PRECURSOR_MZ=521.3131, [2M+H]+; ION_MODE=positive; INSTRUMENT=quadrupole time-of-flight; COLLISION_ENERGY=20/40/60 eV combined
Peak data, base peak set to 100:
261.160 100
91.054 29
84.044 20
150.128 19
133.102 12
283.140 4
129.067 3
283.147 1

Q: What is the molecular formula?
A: C15H20N2O2
Q: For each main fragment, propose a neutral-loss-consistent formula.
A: 261.160 C15H21N2O2+; 150.128 C10H16N+; 133.102 C10H13+; 91.054 C7H7+; 84.044 C4H6NO+
Q: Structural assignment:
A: CCC(CNC(=O)C1CCC(=O)N1)c1ccccc1
